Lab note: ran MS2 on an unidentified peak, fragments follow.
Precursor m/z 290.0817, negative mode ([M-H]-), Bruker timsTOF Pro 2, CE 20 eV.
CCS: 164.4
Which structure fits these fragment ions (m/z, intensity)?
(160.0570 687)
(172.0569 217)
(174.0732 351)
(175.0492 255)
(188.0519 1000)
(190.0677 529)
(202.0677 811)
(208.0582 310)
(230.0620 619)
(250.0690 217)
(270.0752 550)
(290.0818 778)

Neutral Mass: 291.0882
Precursor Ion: C13H12F4NO2-
Fragments: 270.0752 C13H11F3NO2-; 250.0690 C13H10F2NO2-; 230.0620 C13H9FNO2-; 202.0677 C12H9FNO-; 190.0677 C11H9FNO-; 188.0519 C11H7FNO-; 172.0569 C11H7FN-; 160.0570 C10H7FN-
Neutral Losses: FH (hydrogen fluoride) to 270.0752
Formula: C13H13F4NO2
Rdbe: 6
Groups: amide, benzene ring, trifluoromethyl, aryl fluoride
Smiles: O=C(COCC(F)(F)F)NC1CC1c1cccc(F)c1
